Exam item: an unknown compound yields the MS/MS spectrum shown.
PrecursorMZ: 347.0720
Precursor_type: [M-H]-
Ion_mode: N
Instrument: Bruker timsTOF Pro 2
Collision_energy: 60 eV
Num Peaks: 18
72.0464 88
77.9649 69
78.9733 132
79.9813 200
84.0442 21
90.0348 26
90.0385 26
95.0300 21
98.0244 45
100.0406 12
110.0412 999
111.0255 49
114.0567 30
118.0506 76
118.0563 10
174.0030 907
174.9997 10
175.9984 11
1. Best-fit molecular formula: C13H17FN2O6S
2. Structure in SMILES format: CC(O)(CNC(=O)CCNS(=O)(=O)c1ccc(F)cc1)C(=O)O
3. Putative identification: 3-[3-(4-fluorobenzenesulfonamido)propanamido]-2-hydroxy-2-methylpropanoic acid
